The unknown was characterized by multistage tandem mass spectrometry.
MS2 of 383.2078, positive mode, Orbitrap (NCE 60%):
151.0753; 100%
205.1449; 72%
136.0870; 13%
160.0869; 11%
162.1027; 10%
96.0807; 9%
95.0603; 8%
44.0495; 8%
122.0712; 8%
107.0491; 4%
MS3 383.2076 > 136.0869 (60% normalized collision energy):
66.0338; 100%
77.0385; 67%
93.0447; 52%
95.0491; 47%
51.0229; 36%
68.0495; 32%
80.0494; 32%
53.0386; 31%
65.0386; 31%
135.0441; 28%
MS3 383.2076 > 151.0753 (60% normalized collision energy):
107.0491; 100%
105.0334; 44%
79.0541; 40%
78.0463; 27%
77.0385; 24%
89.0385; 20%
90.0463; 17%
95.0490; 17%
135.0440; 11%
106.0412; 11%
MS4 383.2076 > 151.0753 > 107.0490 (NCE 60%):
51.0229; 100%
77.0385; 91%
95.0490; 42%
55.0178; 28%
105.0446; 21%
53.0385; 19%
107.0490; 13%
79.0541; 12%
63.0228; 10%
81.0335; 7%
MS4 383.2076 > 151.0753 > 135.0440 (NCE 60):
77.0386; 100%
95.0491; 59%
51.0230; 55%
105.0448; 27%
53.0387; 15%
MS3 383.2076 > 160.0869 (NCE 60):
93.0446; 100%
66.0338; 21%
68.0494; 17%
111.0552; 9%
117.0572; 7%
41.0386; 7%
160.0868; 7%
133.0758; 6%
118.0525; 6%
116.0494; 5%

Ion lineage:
C21H27N4O3+ -(C14H17NO3)-> C7H10N3+
C21H27N4O3+ -(C12H16N4O)-> C9H11O2+ -(C2H4O)-> C7H7O+
C21H27N4O3+ -(C12H16N4O)-> C9H11O2+ -(CH4)-> C8H7O2+
C21H27N4O3+ -(C12H17NO3)-> C9H10N3+
1. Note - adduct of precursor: [M+H]+
2. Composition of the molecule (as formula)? C21H26N4O3
3. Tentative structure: COc1ccc(CC(=O)N2CC3CN(c4nccc(C)n4)CC3C2)cc1OC
